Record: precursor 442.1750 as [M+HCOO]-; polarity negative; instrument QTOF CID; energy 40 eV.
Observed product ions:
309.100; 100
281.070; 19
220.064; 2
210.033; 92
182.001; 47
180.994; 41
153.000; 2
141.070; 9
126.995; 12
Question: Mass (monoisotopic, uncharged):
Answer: 397.1768
Question: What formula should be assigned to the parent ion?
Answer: C20H29ClN3O6-
Question: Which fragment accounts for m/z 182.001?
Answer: C8H5ClNO2-
Question: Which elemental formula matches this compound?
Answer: C19H28ClN3O4
Question: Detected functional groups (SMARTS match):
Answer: amide, alcohol, urea, benzene ring, piperidine, aryl chloride
Question: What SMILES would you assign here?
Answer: CCOc1cc(Cl)ccc1CNC(=O)N1CCCC(O)(CC(=O)N(C)C)C1
Question: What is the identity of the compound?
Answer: N-[(4-chloro-2-ethoxyphenyl)methyl]-3-[(dimethylcarbamoyl)methyl]-3-hydroxypiperidine-1-carboxamide
